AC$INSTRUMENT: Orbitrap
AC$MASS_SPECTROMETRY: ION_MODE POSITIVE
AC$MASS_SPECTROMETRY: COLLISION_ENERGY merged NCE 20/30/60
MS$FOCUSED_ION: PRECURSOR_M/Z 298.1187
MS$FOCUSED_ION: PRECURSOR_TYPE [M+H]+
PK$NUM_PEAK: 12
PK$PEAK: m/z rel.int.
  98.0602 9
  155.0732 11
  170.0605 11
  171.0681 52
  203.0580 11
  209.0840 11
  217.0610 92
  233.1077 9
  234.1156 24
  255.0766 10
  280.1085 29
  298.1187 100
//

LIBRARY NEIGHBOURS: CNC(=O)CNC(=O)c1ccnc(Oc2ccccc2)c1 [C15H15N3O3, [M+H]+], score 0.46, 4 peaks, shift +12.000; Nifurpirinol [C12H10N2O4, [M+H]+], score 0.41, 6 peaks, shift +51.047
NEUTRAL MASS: 297.1113
CANDIDATE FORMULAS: C16H15N3O3 (+0.3 ppm), C8H17ClFN7O2 (-0.7 ppm), C8H19N5O5S (+2.5 ppm), C12H19F3NO2P (+2.9 ppm); 16 CHNOPSFCl formulas within 5 ppm
FORMULA: C16H15N3O3
FRAGMENTS: 280.1085 C16H14N3O2+, 255.0766 C14H11N2O3+, 234.1156 C16H14N2+, 209.0840 C14H11NO+, 155.0732 C11H9N+
SMILES: CN(C)C=CC(=O)c1ccnc(-c2ccc([N+](=O)[O-])cc2)c1
